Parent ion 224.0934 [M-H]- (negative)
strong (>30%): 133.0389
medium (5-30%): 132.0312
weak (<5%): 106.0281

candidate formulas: C11H15NO4 (+2.5 ppm), C8H16FNO5 (-2.6 ppm), C12H11N5 (-3.4 ppm), C9H17F2NOS (+3.5 ppm)
formula: C12H11N5
class: Purines and purine derivatives
smiles: c1ccc(CNc2ncnc3nc[nH]c23)cc1
name: 6-Benzylaminopurine
instrument: Orbitrap ID-X
collision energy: NCE 45%
